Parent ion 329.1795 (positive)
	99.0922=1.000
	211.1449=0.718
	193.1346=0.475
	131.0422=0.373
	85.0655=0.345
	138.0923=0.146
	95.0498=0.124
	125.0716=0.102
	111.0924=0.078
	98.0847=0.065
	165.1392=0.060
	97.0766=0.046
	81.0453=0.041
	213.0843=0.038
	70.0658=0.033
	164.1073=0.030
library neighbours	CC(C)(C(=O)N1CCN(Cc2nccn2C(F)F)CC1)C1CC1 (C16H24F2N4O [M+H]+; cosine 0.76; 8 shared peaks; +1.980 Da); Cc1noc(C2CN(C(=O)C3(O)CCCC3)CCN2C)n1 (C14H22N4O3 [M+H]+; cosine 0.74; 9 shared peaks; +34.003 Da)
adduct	[M+H]+
formula	C15H22F2N4O2
groups	amide; alcohol; tertiary amine; piperazine; imidazole
smiles	CC(O)(C(=O)N1CCN(Cc2nccn2C(F)F)CC1)C1CC1
instrument	Bruker timsTOF Pro 2
collision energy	40 eV
ccs	176.7
